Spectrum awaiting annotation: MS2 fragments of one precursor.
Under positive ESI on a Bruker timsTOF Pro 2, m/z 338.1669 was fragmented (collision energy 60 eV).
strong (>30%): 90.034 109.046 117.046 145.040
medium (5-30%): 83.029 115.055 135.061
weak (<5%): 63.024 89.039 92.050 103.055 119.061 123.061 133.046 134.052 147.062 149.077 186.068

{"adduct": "[M+H]+", "diagnostic_ions": "109.046 = fluorobenzyl", "formula": "C20H20FN3O", "smiles": "O=C(c1cccc2[nH]ncc12)N1CCC(Cc2cccc(F)c2)CC1", "name": "4-{4-[(3-fluorophenyl)methyl]piperidine-1-carbonyl}-1H-indazole"}
